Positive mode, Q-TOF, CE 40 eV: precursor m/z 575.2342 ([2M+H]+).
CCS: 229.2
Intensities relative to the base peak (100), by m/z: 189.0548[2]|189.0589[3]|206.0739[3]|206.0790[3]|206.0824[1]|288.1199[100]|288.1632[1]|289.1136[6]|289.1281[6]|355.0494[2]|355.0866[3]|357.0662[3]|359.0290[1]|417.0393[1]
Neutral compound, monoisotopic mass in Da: 287.1133. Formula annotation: C14H16F3NO2. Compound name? N-{2-[4-(trifluoromethoxy)phenyl]ethyl}cyclobutanecarboxamide. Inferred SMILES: O=C(NCCc1ccc(OC(F)(F)F)cc1)C1CCC1.
